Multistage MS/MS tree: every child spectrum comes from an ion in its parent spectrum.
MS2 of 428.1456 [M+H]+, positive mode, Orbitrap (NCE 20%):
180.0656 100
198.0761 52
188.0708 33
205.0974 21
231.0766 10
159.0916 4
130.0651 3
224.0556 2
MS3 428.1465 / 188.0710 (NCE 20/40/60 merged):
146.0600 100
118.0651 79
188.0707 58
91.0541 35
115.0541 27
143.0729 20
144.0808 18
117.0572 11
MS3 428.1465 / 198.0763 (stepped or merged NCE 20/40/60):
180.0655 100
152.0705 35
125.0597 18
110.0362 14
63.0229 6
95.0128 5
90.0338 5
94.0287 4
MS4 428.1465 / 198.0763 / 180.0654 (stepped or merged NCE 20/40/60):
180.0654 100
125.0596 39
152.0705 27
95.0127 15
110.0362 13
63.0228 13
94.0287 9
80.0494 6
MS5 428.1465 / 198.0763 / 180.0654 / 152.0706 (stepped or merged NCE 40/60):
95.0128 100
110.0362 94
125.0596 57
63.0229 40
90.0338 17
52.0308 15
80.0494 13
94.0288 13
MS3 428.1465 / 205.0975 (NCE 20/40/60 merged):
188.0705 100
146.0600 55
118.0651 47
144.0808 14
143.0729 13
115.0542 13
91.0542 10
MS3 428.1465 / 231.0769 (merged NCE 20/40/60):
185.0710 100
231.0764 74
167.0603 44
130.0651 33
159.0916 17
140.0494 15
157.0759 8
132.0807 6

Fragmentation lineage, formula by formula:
C21H22N3O7+, minus C10H12N2O5 gives C11H10NO2+
C21H22N3O7+, minus C12H10N2O3 gives C9H12NO4+, minus H2O gives C9H10NO3+, minus CO gives C8H10NO2+
C21H22N3O7+, minus C10H9NO5 gives C11H13N2O2+
C21H22N3O7+, minus C9H11NO4 gives C12H11N2O3+
{"formula": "C21H21N3O7", "smiles": "COc1cc(NC(=O)NC(Cc2c[nH]c3ccccc23)C(=O)O)c(C(=O)O)cc1OC"}
